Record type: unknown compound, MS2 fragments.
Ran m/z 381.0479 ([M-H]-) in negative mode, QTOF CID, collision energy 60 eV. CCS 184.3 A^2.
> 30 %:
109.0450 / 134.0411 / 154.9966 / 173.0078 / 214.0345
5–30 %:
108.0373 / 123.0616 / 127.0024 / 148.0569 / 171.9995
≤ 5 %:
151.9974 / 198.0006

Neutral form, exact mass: 382.0554
Precursor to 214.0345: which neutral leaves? C8H6ClNO
Candidate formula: C17H16ClFN2O3S
Moieties: lactam; sulfonamide; benzene ring; aryl fluoride; aryl chloride
Structure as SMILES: Cc1cc(F)ccc1S(=O)(=O)NC1CCN(c2ccccc2Cl)C1=O
Identity: N-[1-(2-chlorophenyl)-2-oxopyrrolidin-3-yl]-4-fluoro-2-methylbenzene-1-sulfonamide
